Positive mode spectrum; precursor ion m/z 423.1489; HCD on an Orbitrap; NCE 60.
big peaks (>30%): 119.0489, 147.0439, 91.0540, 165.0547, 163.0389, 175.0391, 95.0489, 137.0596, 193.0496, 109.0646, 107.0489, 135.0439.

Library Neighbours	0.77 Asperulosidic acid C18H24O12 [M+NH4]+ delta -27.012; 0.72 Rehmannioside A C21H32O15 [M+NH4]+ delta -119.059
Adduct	[M+H]+
Formula	C17H26O12
Fragments	175.0391 C10H7O3+; 165.0547 C9H9O3+; 163.0389 C9H7O3+; 147.0439 C9H7O2+; 119.0489 C8H7O+
Class	Lipids and lipid-like molecules > Prenol lipids > Terpene glycosides
Np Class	Terpenoids / Monoterpenoids / Iridoids monoterpenoids
Smiles	COC(=O)C1=COC(OC2OC(CO)C(O)C(O)C2O)C2C(CO)C(O)C(O)C12
Reported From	Nyctanthes arbor-tristis, Morinda coreia
